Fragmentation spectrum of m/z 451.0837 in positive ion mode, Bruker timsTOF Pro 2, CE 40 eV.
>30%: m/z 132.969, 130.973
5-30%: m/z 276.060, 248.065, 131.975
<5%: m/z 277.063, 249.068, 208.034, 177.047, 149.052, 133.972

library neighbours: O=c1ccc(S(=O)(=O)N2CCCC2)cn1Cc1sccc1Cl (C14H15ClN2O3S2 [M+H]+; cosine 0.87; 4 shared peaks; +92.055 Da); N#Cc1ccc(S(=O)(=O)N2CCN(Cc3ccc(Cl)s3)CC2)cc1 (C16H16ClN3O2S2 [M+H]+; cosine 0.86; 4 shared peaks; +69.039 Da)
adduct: [M+H]+
candidate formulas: C20H20ClFN4OS2 (+2.9 ppm), C15H18F4O11 (-4.7 ppm), C28H13ClF2N2 (+6.4 ppm), C14H18F4N2O8S (+9.8 ppm); 380 CHNOPSFCl formulas within 10 ppm
formula: C20H20ClFN4OS2
precursor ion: C20H21ClFN4OS2+
smiles: CCN(Cc1ccc(Cl)s1)C(=O)CSc1nnc(-c2ccccc2F)n1C1CC1
